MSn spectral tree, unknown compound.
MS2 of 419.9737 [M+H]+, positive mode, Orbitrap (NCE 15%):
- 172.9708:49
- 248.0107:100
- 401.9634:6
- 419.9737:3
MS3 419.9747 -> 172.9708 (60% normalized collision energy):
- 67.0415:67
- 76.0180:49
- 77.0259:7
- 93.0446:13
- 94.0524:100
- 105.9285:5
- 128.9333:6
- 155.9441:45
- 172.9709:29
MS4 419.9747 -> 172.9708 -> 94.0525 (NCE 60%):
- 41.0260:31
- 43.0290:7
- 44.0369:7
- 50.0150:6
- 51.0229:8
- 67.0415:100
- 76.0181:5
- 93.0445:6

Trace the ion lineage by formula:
C17H12BrClN3O3+ -(C12H6ClNO3)-> C5H6BrN2+ -(Br)-> C5H6N2+
Question: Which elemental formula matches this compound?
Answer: C17H11BrClN3O3
Question: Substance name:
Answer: N-(2-{[(5-bromo-2-pyridinyl)amino]carbonyl}-4-chlorophenyl)-2-furamide
Question: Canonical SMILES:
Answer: O=C(Nc1ccc(Cl)cc1C(=O)Nc1ccc(Br)cn1)c1ccco1
